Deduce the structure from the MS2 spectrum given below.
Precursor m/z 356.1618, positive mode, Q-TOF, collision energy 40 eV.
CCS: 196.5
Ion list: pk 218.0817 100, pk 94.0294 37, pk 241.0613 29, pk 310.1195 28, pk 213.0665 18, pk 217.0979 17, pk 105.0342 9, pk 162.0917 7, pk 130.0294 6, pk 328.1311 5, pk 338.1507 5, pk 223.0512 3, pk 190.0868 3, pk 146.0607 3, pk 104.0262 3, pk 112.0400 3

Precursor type [M+H]+; M(neutral) = 356.1618 - 1.0073 = 355.1545 Da.
Within 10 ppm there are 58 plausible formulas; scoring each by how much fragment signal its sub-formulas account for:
C12H21N9O2S +1.8 ppm, 93%
C19H21N3O4 +3.7 ppm, 100%
C17H23F2N3OS +4.3 ppm, 84%
C14H22ClN7O2 +6.1 ppm, 92%
C13H22N7O3P +6.6 ppm, 92%
Preferred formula C19H21N3O4 -- +3.7 ppm, RDBE 11, strongest fragment support.
Assigned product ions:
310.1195 C17H16N3O3+, loss of ethanol (C2H6O)
241.0613 C13H9N2O3+, loss of C6H13NO
218.0817 C12H12NO3+, loss of C7H10N2O
217.0979 C12H13N2O2+, loss of C7H9NO2
213.0665 C12H9N2O2+, loss of C7H13NO2
162.0917 C10H12NO+, loss of C9H10N2O3
130.0294 C8H4NO+, loss of C11H18N2O3
105.0342 C7H5O+, loss of C12H17N3O3; benzoyl
94.0294 C5H4NO+, loss of C14H18N2O3
Fragment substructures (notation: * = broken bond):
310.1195 *c1cccc(NC(=O)c2ccc(C(=O)N3CCOCC3)cc2)n1
241.0613 *Oc1cccc(NC(=O)c2ccc(C(*)=O)cc2)n1
218.0817 *C(=O)c1ccc(C(=O)N2CCOCC2)cc1
213.0665 *Oc1cccc(NC(=O)c2ccc(*)cc2)n1
In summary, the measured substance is CCOc1cccc(NC(=O)c2ccc(C(=O)N3CCOCC3)cc2)n1, of composition C19H21N3O4.
